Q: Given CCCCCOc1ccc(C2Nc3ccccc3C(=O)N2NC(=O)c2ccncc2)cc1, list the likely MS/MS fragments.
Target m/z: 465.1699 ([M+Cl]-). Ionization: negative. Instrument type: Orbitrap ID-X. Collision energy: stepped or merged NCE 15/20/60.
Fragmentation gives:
x=429.1933 y=1000
x=145.0399 y=248
x=222.0553 y=218
x=236.0579 y=122
x=223.0631 y=121
x=118.0292 y=120
x=237.0656 y=105
x=121.0400 y=84
